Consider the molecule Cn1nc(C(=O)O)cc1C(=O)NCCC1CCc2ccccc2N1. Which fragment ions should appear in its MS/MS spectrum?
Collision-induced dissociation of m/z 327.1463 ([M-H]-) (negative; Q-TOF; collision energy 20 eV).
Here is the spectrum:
81.046 12 C4H5N2-
125.036 100 C5H5N2O2-
144.082 8 C10H10N-
156.081 7 C11H10N-
201.099 4
256.146 24 C15H18N3O-
283.158 23 C16H19N4O-
327.147 69 C17H19N4O3-
CCS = 180.9
